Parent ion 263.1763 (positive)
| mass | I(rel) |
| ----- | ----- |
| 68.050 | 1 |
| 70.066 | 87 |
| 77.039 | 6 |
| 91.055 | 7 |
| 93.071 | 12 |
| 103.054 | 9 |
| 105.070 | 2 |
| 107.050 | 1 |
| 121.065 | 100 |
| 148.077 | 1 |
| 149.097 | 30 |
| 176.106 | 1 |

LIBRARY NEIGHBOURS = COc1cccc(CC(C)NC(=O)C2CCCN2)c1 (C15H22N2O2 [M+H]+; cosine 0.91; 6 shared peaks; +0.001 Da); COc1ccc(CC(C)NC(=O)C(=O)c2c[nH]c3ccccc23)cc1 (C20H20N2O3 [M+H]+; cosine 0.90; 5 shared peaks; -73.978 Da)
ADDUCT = [M+H]+
CANDIDATE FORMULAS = C15H22N2O2 (+3.4 ppm), C14H27ClO2 (-3.6 ppm), C8H19FN8O (+9.3 ppm); 8 CHNOPSFCl formulas within 10 ppm
FORMULA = C15H22N2O2
FRAGMENTS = 149.097 C10H13O+, 121.065 C8H9O+, 103.054 C8H7+, 93.071 C7H9+, 70.066 C4H8N+
DIAGNOSTIC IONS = 91.055 = benzyl/tropylium, 77.039 = phenyl, 70.066 = pyrrolinium (proline/pyrrolidine immonium)
SMILES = CCOc1cccc(CCNC(=O)C2CCCN2)c1
NAME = N-[2-(3-ethoxyphenyl)ethyl]pyrrolidine-2-carboxamide
INSTRUMENT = Bruker timsTOF Pro 2
COLLISION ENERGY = 40 eV
